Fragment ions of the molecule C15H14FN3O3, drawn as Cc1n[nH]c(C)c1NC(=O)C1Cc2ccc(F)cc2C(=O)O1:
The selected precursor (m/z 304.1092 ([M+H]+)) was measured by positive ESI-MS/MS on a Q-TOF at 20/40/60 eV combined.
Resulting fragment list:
strong (>30%): 149.0403 [C9H6FO+] 304.1099 [C15H15FN3O3+]
medium (5-30%): 95.0606 [C5H7N2+] 101.0386 [C8H5+] 109.0450 [C7H6F+] 110.0716 [C5H8N3+] 112.0873 [C5H10N3+] 121.0451 [C8H6F+] 137.0401 [C8H6FO+] 138.0666 [C6H8N3O+] 151.0196 [C8H4FO2+] 175.0195 [C10H4FO2+] 286.0991 [C15H13FN3O2+]
weak (<5%): 95.0291 [C6H4F+] 123.0245 [C7H4FO+] 244.0882 [C13H11FN3O+]
Ion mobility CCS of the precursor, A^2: 174.7
